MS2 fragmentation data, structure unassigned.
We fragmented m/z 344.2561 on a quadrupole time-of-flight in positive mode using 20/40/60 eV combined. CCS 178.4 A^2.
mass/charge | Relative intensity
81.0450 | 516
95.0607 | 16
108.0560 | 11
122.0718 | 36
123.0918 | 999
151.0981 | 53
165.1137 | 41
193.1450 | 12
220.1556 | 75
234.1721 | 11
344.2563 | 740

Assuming [M+H]+, subtracting the adduct gives 344.2561 - 1.0073 = 343.2488 Da for the neutral.
10 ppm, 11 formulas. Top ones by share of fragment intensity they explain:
C18H29N7 +1.1 ppm, 100%
C15H30FN7O -2.2 ppm, 95%
C15H33N7S -8.7 ppm, 95%
C18H34FN3S +9.0 ppm, 89%
Preferred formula C18H29N7 -- +1.1 ppm, RDBE 8, strongest fragment support.
The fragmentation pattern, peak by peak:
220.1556 C11H18N5+, loss of C7H12N2
165.1137 C8H13N4+, loss of C10H17N3
151.0981 C7H11N4+, loss of C11H19N3
123.0918 C7H11N2+, loss of C11H19N5
122.0718 C6H8N3+, loss of C12H22N4
81.0450 C4H5N2+, loss of C14H25N5
With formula C18H29N7, the structure that explains the spectrum is CCCn1cc(CN2CCCN(c3ccnc(N(C)C)n3)CC2)cn1.
